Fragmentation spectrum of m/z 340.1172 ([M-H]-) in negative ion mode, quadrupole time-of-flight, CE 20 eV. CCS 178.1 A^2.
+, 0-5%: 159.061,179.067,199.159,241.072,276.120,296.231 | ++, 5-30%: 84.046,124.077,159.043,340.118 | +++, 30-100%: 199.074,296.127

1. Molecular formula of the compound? C17H18F3NO3
2. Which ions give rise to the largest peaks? 296.127 C16H17F3NO-, 199.074 C11H10F3-, 84.046 C4H6NO-
3. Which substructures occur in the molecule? carboxylic acid; amide; benzene ring; piperidine; trifluoromethyl
4. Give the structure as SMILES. FC(F)(F)c1cccc(C2CCCN(C(=O)C3(C(=O)O)CC3)C2)c1
5. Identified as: 1-{3-[3-(trifluoromethyl)phenyl]piperidine-1-carbonyl}cyclopropane-1-carboxylic acid
